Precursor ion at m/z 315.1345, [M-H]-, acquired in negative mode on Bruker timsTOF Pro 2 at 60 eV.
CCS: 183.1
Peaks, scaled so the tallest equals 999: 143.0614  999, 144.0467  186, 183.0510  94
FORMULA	C17H20N2O4
SMILES	CCOC(=O)c1cc(NC(=O)COC(C)C)c2ccccc2n1
